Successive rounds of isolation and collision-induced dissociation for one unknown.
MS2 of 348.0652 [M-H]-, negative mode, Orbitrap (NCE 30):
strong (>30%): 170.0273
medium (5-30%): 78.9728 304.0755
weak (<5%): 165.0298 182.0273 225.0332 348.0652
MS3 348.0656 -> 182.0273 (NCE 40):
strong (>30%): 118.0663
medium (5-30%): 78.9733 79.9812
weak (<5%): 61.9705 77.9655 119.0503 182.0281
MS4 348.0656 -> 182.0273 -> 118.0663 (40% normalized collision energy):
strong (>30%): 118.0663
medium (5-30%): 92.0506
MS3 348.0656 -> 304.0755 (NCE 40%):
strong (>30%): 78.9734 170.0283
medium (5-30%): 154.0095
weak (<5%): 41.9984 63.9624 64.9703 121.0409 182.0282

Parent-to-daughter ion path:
C15H14N3O5S- -(C7H6N2O3)-> C8H8NO2S- -(O2S)-> C8H8N-
C15H14N3O5S- -(CO2)-> C14H14N3O3S-
Anyone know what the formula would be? C15H15N3O5S
Give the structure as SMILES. NS(=O)(=O)c1ccc(CCNC(=O)c2ccnc(C(=O)O)c2)cc1
